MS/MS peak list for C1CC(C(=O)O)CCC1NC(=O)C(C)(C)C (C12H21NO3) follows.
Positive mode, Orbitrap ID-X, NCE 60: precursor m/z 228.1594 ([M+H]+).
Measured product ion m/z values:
• 41.0385,0.03
• 43.0178,0.03
• 53.0384,0.04
• 55.0541,0.05
• 57.0697,0.63
• 79.0540,0.23
• 81.0697,1.00
• 83.0853,0.06
• 84.0806,0.13
• 85.0646,0.06
• 102.0912,0.15
• 126.0912,0.27
